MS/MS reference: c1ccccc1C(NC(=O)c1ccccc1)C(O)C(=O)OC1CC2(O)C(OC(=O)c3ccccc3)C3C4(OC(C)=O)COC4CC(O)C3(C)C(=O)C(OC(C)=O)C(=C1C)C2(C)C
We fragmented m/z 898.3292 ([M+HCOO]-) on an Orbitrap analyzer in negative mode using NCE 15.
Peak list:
121.0288: 24, 319.1539: 2, 373.1633: 3, 403.1743: 2, 525.2110: 100
